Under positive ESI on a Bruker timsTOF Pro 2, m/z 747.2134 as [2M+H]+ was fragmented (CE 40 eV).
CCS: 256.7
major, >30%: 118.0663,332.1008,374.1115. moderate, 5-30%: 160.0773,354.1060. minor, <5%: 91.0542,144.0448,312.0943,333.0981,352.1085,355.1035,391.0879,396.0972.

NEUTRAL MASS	373.1038
FORMULA	C19H14F3N3O2
FRAGMENTS	374.1115 C19H15F3N3O2+; 332.1008 C17H13F3N3O+; 144.0448 C9H6NO+
SMILES	CC(=O)N1c2ccccc2CC1c1nc(C(F)(F)c2ccc(F)cc2)no1
